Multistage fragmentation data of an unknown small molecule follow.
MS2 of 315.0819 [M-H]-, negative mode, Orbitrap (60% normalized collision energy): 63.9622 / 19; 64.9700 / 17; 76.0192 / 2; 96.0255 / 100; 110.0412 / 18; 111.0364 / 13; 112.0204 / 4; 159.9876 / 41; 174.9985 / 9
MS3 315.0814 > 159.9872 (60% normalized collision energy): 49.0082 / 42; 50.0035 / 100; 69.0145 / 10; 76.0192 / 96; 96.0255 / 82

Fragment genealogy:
C13H16FN2O4S- -(C8H13NO2)-> C5H3FNO2S-
Question: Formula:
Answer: C13H17FN2O4S
Question: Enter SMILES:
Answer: CCC1(C(=O)O)CCN(S(=O)(=O)c2cncc(F)c2)CC1
